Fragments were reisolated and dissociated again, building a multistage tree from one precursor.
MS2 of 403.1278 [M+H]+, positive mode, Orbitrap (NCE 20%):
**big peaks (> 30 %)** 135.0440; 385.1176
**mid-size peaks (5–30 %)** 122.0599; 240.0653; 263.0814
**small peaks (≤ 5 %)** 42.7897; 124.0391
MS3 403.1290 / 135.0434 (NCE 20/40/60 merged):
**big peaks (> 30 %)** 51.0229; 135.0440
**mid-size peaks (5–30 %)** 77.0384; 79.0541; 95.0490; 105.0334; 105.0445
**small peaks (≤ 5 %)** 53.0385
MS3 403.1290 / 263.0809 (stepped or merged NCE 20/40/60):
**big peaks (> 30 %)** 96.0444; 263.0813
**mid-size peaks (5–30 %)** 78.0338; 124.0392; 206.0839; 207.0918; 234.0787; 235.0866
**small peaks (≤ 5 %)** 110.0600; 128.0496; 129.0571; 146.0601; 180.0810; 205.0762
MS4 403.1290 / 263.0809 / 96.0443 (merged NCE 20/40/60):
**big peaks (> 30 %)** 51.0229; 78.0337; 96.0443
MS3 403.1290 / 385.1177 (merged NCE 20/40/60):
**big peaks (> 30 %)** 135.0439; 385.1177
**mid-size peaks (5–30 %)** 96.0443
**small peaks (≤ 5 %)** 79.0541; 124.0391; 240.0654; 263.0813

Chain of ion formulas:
C23H19N2O5+, minus C15H12N2O3 gives C8H7O2+
C23H19N2O5+, minus C7H8O3 gives C16H11N2O2+
C23H19N2O5+, minus H2O gives C23H17N2O4+
FORMULA: C23H18N2O5
SMILES: O=C(CC1(O)C(=O)N(Cc2ccc3c(c2)OCO3)c2ccccc21)c1ccccn1
